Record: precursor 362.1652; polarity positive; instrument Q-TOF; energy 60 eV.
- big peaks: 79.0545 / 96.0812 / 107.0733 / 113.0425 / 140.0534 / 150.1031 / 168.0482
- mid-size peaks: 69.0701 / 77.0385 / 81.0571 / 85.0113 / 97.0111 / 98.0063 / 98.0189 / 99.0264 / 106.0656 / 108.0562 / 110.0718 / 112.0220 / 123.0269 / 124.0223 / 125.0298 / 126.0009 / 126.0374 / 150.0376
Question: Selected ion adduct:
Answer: [M+H]+
Question: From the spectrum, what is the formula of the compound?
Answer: C17H23N5O2S
Question: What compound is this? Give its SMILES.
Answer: n1csc(C(=O)NC2CCCN(c3ccn(C)n3)C2=O)c1C(C)(C)C
